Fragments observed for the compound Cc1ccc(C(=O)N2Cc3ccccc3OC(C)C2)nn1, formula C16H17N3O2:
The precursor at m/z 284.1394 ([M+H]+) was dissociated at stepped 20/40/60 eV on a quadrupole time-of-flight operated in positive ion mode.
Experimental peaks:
93.0460 5 C5H5N2+
95.0617 3 C5H7N2+
120.0567 5 C6H6N3+
121.0406 12 C6H5N2O+
160.0880 14 C9H10N3+
178.0991 100 C9H12N3O+
284.1403 16 C16H18N3O2+
Ion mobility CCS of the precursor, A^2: 163.4
